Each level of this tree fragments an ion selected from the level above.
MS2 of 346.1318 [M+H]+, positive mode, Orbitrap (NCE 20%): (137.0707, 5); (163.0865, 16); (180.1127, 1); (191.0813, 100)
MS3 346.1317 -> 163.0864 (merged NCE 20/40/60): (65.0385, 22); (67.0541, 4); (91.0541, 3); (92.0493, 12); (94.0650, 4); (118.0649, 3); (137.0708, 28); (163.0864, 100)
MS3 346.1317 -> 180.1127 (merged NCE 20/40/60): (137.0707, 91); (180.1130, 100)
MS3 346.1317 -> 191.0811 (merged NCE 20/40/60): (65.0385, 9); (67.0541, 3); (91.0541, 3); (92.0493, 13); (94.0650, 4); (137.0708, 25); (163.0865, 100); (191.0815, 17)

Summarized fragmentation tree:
C18H21ClN3O2+ -(C9H10ClNO)-> C9H11N2O+
C18H21ClN3O2+ -(C9H7ClO)-> C9H14N3O+
C18H21ClN3O2+ -(C8H10ClN)-> C10H11N2O2+
FORMULA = C18H20ClN3O2
SMILES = CC(C(=O)NCCc1ccc(Cl)cc1)n1nc2c(cc1=O)CCC2
